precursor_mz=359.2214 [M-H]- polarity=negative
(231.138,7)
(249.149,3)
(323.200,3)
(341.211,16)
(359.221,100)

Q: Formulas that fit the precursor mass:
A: C12H30F2N6O4 (-2.7 ppm), C20H34F2OS (-3.2 ppm), C22H32O4 (-3.8 ppm); 13 CHNOPSFCl formulas within 5 ppm
Q: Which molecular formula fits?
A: C22H32O4
Q: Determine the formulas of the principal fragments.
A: 341.211 C22H29O3-; 323.200 C22H27O2-; 231.138 C15H19O2-
Q: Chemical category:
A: Eicosanoids
Q: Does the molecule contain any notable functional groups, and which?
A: carboxylic acid, alcohol, alkyne
Q: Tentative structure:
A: C(C)#CCC(C)C(O)C=CC1C(O)CC2CC(=CCCCC(=O)O)CC21
Q: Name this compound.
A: Iloprost
Q: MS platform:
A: Orbitrap ID-X
Q: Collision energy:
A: 20% (normalized)
